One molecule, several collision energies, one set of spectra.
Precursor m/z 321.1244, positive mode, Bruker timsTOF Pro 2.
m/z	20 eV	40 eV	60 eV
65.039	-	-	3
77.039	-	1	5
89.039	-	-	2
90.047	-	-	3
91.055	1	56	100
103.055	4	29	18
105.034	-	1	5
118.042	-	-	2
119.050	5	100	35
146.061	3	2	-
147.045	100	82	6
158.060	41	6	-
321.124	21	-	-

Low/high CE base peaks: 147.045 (C9H7O2+) / 91.055 (C7H7+).
Q: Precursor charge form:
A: [M+H]+
Q: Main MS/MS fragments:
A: 158.060 C10H8NO+; 147.045 C9H7O2+; 119.050 C8H7O+; 103.055 C8H7+; 91.055 C7H7+
Q: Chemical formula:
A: C19H16N2O3
Q: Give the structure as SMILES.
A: O=C(NCc1ncc(-c2ccccc2)o1)c1ccc2c(c1)COC2
